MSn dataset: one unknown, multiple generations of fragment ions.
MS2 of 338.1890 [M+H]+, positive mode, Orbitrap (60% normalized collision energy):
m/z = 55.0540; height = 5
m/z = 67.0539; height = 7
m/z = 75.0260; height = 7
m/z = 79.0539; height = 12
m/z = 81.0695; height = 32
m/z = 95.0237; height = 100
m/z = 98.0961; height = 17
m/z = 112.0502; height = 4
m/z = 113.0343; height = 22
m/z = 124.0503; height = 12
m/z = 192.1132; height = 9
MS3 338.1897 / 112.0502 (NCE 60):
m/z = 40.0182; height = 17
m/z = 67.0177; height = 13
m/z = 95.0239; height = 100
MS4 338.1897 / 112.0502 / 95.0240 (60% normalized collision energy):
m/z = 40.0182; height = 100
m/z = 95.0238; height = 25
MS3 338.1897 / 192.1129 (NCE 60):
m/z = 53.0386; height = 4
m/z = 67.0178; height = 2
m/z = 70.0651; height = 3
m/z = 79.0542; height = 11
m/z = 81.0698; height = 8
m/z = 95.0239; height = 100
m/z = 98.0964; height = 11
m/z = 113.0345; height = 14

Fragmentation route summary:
C17H28N3O2S+, minus C7H14OS gives C10H14N3O+
1. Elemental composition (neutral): C17H27N3O2S
2. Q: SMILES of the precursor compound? CCSC1CCCCN(C(=O)c2ccn(C3CCOCC3)n2)C1
